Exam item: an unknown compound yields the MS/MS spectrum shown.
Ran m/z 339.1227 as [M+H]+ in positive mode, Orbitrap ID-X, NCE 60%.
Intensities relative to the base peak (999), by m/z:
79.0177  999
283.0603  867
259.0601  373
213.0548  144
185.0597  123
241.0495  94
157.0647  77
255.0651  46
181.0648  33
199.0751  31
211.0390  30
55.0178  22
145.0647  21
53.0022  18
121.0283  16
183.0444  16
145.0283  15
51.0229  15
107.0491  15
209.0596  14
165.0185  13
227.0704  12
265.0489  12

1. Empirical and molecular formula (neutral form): C20H18O5
2. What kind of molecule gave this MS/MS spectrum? Phenylpropanoids and polyketides > Isoflavonoids
3. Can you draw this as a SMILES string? C(Cc1c(O)cc(O)c2c(=O)c(-c3ccc(O)cc3)coc12)=C(C)C
4. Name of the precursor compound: Lupiwighteone
